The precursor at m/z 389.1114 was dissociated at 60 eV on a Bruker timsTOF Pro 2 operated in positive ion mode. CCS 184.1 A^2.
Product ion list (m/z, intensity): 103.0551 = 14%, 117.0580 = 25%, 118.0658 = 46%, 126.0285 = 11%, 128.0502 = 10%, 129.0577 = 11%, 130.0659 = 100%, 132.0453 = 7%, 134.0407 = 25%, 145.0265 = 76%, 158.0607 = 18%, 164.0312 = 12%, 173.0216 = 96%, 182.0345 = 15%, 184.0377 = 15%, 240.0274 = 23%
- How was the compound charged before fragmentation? [M+H]+
- Neutral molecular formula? C20H15F3N2O3
- Structure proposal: O=C(c1cc(-c2ccccc2C(F)(F)F)on1)N1CC(CO)c2ccccc21
